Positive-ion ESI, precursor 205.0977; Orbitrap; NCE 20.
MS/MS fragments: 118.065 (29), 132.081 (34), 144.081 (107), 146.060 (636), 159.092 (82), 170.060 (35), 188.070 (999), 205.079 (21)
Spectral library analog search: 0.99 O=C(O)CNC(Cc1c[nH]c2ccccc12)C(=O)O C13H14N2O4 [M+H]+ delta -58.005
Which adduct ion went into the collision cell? [M+H]+
Which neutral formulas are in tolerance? C11H12N2O2 (+2.7 ppm), C8H13FN2O3 (-2.9 ppm)
Identify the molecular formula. C11H12N2O2
Assigned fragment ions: 188.070 C11H10NO2+, 170.060 C11H8NO+, 159.092 C10H11N2+, 144.081 C10H10N+, 132.081 C9H10N+
Mass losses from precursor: H3N (ammonia) to 188.070, CH2O2 (formic acid (or H2O + CO)) to 159.092
What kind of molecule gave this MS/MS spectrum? Indolyl carboxylic acids and derivatives
Present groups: carboxylic acid, primary amine, benzene ring, indole
Elucidated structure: NC(Cc1c[nH]c2ccccc12)C(=O)O
Q: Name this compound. L-tryptophan
Organisms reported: Atractylodes lancea, Solanum lycopersicum, Caenorhabditis elegans, Pisum sativum, among others
